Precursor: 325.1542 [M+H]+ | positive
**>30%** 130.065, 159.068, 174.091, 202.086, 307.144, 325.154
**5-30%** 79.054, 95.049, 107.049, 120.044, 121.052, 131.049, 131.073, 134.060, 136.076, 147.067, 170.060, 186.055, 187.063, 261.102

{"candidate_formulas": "C11H24N4O5S (+0.6 ppm), C17H22F2N2S (-0.8 ppm), C19H20N2O3 (-1.4 ppm), C11H22ClFN6O2 (-2.3 ppm); 22 CHNOPSFCl formulas within 5 ppm", "formula": "C19H20N2O3", "fragments": "307.144 C19H19N2O2+, 202.086 C12H12NO2+, 174.091 C11H12NO+", "neutral_losses": "H2O (water) to 307.144", "rdbe": "11", "smiles": "COc1ccccc1NC1C=CC(=O)C1Nc1ccccc1OC", "instrument": "Orbitrap ID-X, MSn scans merged into one pseudo-MS2", "collision_energy": "merged NCE 15/20/40/60"}
